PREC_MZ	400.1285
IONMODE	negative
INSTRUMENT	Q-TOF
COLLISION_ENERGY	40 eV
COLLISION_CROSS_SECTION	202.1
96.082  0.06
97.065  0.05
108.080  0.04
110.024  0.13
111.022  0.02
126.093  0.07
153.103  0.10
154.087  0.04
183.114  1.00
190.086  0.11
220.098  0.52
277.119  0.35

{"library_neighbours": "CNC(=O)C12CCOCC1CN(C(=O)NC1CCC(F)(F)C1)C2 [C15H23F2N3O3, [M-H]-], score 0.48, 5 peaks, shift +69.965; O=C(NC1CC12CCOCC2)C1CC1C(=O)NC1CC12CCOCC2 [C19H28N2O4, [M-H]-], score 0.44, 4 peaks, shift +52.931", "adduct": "[M+HCOO]-", "formula": "C16H22ClN3O4", "fragments": "277.119 C14H17N2O4-, 220.098 C12H14NO3-, 190.086 C11H12NO2-, 183.114 C9H15N2O2-, 110.024 C5H4NO2-", "groups": "amide, pyrrolidine, aryl chloride", "smiles": "CNC(=O)C12CCOCC1CN(C(=O)CCc1c(C)noc1Cl)C2"}
